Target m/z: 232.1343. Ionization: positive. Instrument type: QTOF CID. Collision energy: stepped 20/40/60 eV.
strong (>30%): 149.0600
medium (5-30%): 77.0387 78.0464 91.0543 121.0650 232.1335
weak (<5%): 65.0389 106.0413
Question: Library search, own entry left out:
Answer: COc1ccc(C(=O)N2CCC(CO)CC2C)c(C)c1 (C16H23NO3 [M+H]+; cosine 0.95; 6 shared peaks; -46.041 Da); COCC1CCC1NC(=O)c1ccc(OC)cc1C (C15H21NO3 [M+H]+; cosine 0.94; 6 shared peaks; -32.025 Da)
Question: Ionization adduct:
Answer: [M+H-H2O]+
Question: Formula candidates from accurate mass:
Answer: C11H20FNO4 (-0.2 ppm), C14H19NO3 (+4.4 ppm), C9H20ClN5O (+7.8 ppm), C8H20N5O2P (+8.5 ppm); 8 CHNOPSFCl formulas within 10 ppm
Question: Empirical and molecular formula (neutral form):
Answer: C14H19NO3
Question: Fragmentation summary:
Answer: 149.0600 C9H9O2+; 121.0650 C8H9O+; 106.0413 C7H6O+; 91.0543 C7H7+; 78.0464 C6H6+; 77.0387 C6H5+
Question: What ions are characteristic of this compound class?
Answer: 77.0387 = phenyl
Question: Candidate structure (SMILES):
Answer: COc1ccc(C(=O)NCC2(CO)CC2)c(C)c1
